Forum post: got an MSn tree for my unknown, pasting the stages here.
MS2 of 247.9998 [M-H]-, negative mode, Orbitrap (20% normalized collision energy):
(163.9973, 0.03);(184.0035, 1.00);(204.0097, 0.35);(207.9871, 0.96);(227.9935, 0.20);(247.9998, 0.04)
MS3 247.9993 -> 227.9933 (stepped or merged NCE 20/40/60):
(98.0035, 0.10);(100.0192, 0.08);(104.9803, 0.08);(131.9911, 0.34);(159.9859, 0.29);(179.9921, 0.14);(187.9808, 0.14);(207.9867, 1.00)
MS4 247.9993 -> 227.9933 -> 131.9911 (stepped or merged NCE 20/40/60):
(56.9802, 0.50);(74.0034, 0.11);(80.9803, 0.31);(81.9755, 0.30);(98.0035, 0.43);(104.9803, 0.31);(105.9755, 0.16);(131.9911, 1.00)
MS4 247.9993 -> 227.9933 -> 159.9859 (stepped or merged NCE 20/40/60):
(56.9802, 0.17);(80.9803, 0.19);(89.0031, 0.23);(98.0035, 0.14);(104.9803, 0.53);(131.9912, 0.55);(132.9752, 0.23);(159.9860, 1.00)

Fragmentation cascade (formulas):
C9H5F3NO2S- -(FH)-> C9H4F2NO2S- -(C2H2F2O2)-> C7H2NS-
C9H5F3NO2S- -(FH)-> C9H4F2NO2S- -(CH2F2O)-> C8H2NOS-
formula: C9H6F3NO2S
smiles: O=C(O)c1cc2sccc2n1CC(F)(F)F
